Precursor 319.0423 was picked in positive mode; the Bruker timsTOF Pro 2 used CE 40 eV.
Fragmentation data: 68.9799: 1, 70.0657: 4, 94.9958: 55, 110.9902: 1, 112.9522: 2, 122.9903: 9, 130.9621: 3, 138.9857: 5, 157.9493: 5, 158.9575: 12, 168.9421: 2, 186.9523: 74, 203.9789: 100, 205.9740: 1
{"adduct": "[M+H]+", "formula": "C11H14N2O5S2", "smiles": "Cc1sc(C(=O)N2CCCC2C(=O)O)cc1S(N)(=O)=O"}
